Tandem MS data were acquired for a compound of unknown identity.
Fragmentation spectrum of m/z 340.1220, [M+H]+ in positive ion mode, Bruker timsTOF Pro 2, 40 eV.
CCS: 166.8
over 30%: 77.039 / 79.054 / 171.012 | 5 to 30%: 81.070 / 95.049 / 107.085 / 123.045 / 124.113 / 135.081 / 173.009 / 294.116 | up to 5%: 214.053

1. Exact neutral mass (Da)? 339.1140
2. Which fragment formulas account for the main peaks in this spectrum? 294.116 C15H20NO3S+; 171.012 C7H7O3S+; 124.113 C8H14N+; 123.045 C7H7O2+; 107.085 C8H11+; 81.070 C6H9+; 79.054 C6H7+; 77.039 C6H5+
3. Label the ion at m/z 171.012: C7H7O3S+
4. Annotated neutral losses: CH2O2 (formic acid (or H2O + CO)) to 294.116
5. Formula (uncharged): C16H21NO5S
6. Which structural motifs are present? carboxylic acid, methoxy, sulfonamide, benzene ring, pyrrolidine
7. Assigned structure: C1CCCC2C1CC(C(=O)O)N2S(=O)(=O)c1ccccc1OC
